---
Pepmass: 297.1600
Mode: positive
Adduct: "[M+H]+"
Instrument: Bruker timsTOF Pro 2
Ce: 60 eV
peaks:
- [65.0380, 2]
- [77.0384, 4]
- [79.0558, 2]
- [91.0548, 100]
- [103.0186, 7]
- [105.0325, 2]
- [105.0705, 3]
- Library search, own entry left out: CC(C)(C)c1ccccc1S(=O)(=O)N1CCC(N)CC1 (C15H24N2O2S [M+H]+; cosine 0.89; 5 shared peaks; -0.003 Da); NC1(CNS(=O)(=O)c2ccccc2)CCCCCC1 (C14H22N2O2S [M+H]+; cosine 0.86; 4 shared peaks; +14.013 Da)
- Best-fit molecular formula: C18H20N2O2
- Annotation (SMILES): CC(C)C(NC(=O)c1ccc(C(N)=O)cc1)c1ccccc1
- What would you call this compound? N1-(2-methyl-1-phenylpropyl)benzene-1,4-dicarboxamide
